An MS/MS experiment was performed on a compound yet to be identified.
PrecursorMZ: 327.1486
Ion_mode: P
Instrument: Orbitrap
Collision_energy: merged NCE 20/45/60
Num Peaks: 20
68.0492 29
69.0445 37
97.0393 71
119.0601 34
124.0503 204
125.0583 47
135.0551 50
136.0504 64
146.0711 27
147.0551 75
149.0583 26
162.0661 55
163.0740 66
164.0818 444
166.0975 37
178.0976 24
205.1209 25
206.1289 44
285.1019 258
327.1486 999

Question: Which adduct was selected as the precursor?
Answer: [M+H]+
Question: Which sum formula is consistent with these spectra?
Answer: C14H22N4O3S
Question: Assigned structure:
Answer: O=S(=O)(NC1CCN(c2nccnc2OCCC)C1)C1CC1
Question: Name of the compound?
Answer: N-[1-(3-PROPOXYPYRAZIN-2-YL)PYRROLIDIN-3-YL]CYCLOPROPANESULFONAMIDE
